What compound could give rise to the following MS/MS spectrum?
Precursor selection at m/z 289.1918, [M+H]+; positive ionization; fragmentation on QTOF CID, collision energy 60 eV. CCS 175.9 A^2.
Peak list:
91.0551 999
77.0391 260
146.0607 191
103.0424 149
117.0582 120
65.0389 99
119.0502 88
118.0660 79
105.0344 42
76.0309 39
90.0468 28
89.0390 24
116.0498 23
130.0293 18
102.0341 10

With [M+H]+ as the ion type, we get M = 289.1918 - 1.0073 = 288.1845.
We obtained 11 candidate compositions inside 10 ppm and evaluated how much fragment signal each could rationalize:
C10H24N8S +0.2 ppm, 66%
C17H24N2O2 +2.6 ppm, 100%
C12H25ClN6 +5.6 ppm, 11%
C10H21FN8O +7.9 ppm, 78%
C12H22F2N6 -10.0 ppm, 78%
Assigning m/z 146.0607 as C9H8NO+ works for C17H24N2O2; the same peak has no subformula in C12H22F2N6.
Given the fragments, C17H24N2O2 is the most plausible formula (+2.6 ppm; RDBE 7).
Explained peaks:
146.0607 C9H8NO+, loss of C8H17NO
119.0502 C8H7O+, loss of C9H18N2O
117.0582 C8H7N+, loss of C9H18NO2
103.0424 C7H5N+, loss of C10H20NO2
91.0551 C7H7+, loss of C10H18N2O2; benzyl/tropylium
77.0391 C6H5+, loss of C11H20N2O2; phenyl
65.0389 C5H5+, loss of C12H20N2O2
Structural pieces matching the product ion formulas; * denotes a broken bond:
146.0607 *Cc1ccc(OC)c(C#N)c1
119.0502 *Cc1ccc(OC)c(*)c1
117.0582 *Cc1ccc(*)c(C#N)c1
103.0424 *c1ccc(*)c(C#N)c1
Confirmed: COc1ccc(CNCC2CCOC2C(C)C)cc1C#N (C17H24N2O2).
Stereoisomers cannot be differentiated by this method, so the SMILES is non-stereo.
